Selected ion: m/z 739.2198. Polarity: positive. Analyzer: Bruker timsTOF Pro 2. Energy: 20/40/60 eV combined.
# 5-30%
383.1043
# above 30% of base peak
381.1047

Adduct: [2M+Na]+
Formula: C19H19FN2O2S
